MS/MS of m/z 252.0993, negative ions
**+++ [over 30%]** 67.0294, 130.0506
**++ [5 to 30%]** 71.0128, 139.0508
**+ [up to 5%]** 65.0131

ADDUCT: [M-H]-
CANDIDATE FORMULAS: C11H21ClFNS (-0.6 ppm), C11H15N3O4 (+1.3 ppm), C9H17F2N3OS (+2.1 ppm), C10H20ClNO4 (-6.0 ppm); 15 CHNOPSFCl formulas within 10 ppm
FORMULA: C11H15N3O4
RDBE: 6
GROUPS: carboxylic acid, amide, morpholine, pyrazole
SMILES: O=C(O)C1COCCN1C(=O)CCn1cccn1
INSTRUMENT: Bruker timsTOF Pro 2
COLLISION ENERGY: 40 eV
CCS: 167.4
